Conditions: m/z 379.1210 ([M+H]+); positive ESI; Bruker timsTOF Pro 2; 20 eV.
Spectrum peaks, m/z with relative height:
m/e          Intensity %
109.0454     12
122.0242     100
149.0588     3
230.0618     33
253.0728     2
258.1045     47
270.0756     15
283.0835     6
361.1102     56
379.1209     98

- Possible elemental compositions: C20H15FN4O3 (+2.4 ppm), C12H14N10O5 (-3.0 ppm), C12H20ClFN8OS (-4.3 ppm); 143 CHNOPSFCl formulas within 10 ppm
- Empirical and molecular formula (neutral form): C20H15FN4O3
- Fragment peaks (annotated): 361.1102 C20H14FN4O2+; 283.0835 C14H11N4O3+; 270.0756 C13H10N4O3+; 230.0618 C13H9FNO2+; 122.0242 C6H4NO2+; 109.0454 C7H6F+
- Anyone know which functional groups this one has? amide, benzene ring, pyridine, imidazole, aryl fluoride
- Any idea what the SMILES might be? c1(C(=O)Nc2ccc3[nH]c(=O)[nH]c3c2)cccnc1OCc1ccccc1F
- Compound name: 2-[(2-fluorophenyl)methoxy]-N-(2-oxo-2,3-dihydro-1H-1,3-benzodiazol-5-yl)pyridine-3-carboxamide
